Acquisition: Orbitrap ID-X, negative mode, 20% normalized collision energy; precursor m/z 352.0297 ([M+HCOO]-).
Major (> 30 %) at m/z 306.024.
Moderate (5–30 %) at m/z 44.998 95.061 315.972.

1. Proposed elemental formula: C13H14BrN3O
2. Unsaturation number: 8
3. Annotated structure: CCn1cc(C(=O)Nc2ccc(Br)c(C)c2)cn1
